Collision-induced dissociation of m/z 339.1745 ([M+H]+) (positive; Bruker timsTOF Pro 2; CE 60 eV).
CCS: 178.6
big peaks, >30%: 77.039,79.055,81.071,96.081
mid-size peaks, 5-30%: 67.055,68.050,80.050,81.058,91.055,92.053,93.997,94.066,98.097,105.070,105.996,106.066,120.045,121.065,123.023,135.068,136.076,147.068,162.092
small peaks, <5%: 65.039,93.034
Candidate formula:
C17H26N2O3S
Proposed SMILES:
S(=O)(=O)(NCCOc1ccc(C(C)C)cc1)N1CC2CCC1C2
What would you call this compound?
N-{2-[4-(propan-2-yl)phenoxy]ethyl}-2-azabicyclo[2.2.1]heptane-2-sulfonamide
